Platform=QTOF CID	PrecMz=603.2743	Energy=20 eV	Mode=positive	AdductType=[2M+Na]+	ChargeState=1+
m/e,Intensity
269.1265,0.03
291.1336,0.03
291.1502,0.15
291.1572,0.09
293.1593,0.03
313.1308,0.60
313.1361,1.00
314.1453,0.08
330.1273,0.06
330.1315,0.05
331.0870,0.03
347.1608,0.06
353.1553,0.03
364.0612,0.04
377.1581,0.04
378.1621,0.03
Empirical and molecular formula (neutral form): C16H19FN2O2
What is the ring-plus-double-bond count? 8
Proposed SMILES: COCC1(C)CCN(C(=O)c2c[nH]c3cccc(F)c23)C1
